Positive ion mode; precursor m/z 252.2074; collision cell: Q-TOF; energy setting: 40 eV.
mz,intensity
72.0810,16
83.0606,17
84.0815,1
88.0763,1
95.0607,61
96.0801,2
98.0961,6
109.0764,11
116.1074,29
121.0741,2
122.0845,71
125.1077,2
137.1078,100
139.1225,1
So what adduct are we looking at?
[M+H]+
Neutral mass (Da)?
251.1998
Precursor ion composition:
C14H26N3O+
MS2 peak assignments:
137.1078 C8H13N2+, 122.0845 C7H10N2+, 116.1074 C6H14NO+
Give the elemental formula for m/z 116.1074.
C6H14NO+
Lost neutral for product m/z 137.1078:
C6H13NO
Which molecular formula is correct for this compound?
C14H25N3O
rdbe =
4
Functional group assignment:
tertiary amine, pyrazole
SMILES:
CC1CN(Cc2c[nH]nc2C(C)(C)C)CCCO1
